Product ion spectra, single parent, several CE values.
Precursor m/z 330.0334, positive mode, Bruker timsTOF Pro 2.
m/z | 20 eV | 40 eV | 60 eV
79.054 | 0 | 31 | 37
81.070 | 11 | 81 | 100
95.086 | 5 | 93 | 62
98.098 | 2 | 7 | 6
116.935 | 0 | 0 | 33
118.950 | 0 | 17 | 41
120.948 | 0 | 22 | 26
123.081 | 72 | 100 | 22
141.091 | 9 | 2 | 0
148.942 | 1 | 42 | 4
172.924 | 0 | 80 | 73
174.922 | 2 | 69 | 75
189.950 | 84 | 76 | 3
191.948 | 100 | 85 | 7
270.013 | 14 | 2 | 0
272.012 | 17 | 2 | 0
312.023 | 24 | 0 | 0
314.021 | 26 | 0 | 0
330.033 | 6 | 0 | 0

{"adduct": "[M+H]+", "fragments": "312.023 C13H15BrNO3+; 270.013 C11H13BrNO2+; 189.950 C5H5BrNO2+; 172.924 C5H2BrO2+; 123.081 C8H11O+; 118.950 C3H4Br+; 116.935 C3H2Br+; 95.086 C7H11+", "formula": "C13H16BrNO4", "smiles": "O=C(O)CC1(NC(=O)c2coc(Br)c2)CCCCC1", "name": "2-[1-(5-bromofuran-3-amido)cyclohexyl]acetic acid"}
